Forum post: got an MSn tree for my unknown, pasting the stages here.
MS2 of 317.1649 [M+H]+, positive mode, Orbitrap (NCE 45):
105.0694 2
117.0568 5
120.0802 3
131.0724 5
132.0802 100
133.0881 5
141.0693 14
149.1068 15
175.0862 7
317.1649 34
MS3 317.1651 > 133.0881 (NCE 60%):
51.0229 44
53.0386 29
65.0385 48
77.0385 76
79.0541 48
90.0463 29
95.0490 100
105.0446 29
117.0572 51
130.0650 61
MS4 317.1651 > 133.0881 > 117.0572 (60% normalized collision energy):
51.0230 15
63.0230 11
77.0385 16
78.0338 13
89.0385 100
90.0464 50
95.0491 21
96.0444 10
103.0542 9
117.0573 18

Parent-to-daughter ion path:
C21H21N2O+ -(C12H10NO)-> C9H11N+ -(CH4)-> C8H7N+
1. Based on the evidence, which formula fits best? C21H20N2O
2. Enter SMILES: O=C(Cc1cccc2ccccc12)NCc1ccc(C2CC2)nc1
